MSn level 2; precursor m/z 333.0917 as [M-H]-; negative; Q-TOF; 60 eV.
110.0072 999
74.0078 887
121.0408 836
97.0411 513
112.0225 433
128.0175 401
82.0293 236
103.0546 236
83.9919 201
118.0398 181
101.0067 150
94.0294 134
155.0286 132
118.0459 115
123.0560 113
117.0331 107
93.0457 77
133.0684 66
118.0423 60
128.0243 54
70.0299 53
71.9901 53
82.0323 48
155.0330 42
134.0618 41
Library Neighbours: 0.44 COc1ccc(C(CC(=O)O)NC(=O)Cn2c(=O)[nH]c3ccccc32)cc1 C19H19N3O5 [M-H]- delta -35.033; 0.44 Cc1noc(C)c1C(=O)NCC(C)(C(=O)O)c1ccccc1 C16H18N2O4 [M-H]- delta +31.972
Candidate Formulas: C16H18N2O4S (+0.7 ppm), C13H22ClF3O2S (+2.6 ppm), C16H18F4OS (-7.4 ppm); 85 CHNOPSFCl formulas within 10 ppm
Formula: C16H18N2O4S
Name: 3-(4-methoxyphenyl)-3-[3-(1,3-thiazol-2-yl)propanamido]propanoic acid
Smiles: C(C(=O)O)C(NC(=O)CCc1nccs1)c1ccc(OC)cc1
